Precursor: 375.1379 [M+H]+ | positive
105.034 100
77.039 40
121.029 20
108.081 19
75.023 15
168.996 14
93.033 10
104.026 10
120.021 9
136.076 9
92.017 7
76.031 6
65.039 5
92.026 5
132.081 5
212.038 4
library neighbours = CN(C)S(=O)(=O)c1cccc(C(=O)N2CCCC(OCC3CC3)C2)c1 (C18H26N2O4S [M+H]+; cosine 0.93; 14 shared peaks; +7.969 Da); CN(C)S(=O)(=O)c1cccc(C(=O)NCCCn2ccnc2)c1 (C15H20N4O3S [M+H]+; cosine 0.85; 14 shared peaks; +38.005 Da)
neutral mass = 374.1300
formula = C19H22N2O4S
fragments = 105.034 C7H5O+, 77.039 C6H5+, 75.023 C6H3+
rdbe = 10
smiles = CN(C)S(=O)(=O)c1cccc(C(=O)N2CC(OC)Cc3ccccc32)c1
instrument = Bruker timsTOF Pro 2
collision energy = 60 eV
ccs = 182.8
